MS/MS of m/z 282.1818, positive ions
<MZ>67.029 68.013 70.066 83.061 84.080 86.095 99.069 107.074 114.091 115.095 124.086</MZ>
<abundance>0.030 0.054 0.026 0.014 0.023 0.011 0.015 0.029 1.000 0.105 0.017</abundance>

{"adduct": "[M+H]+", "neutral_mass": "281.1739", "formula": "C14H23N3O3", "smiles": "CC1COCCN1CC(=O)Nc1cc(C(C)(C)C)no1", "instrument": "Bruker timsTOF Pro 2", "collision_energy": "60 eV", "ccs": "174.9"}
